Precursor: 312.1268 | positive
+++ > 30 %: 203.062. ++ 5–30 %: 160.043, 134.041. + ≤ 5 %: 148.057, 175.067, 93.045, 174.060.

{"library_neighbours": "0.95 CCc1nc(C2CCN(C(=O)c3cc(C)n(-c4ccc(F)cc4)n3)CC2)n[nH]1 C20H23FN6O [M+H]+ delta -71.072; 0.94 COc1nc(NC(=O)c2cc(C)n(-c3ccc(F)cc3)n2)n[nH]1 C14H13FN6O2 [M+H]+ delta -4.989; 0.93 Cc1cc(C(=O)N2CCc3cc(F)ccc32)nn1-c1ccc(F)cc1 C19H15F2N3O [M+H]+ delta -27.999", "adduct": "[M+H]+", "neutral_mass": "311.1182", "formula": "C16H14FN5O", "precursor_ion": "C16H15FN5O+", "smiles": "Cc1cc(C(=O)NCc2cnccn2)nn1-c1ccc(F)cc1", "instrument": "Bruker timsTOF Pro 2", "collision_energy": "40 eV", "ccs": "174.7"}
